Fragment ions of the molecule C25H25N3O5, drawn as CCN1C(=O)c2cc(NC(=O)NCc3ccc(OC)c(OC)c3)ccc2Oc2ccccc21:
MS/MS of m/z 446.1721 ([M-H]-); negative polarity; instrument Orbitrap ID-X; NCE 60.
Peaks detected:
m/z	226.0872	225.1028	225.0658	224.0580	223.0498	198.0921	197.0713	196.0630	190.0863	182.0601	116.0498
Abund	16	27	20	100	27	18	51	17	65	25	19
